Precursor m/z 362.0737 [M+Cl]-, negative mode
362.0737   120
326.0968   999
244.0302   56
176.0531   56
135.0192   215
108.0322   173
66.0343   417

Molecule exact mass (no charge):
327.1041
Which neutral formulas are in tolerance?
C15H11F2N7 (-0.3 ppm), C17H17N3O2S (+0.5 ppm), C17H14F5N (-1.0 ppm); 27 CHNOPSFCl formulas within 5 ppm
Which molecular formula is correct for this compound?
C17H17N3O2S
What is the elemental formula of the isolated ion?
C17H17ClN3O2S-
Resolved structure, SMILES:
COc1ccc(NC(=O)CC(c2ccsc2)n2cccc2)cn1
Instrument:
Orbitrap ID-X
Collision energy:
NCE 15/20/60 merged
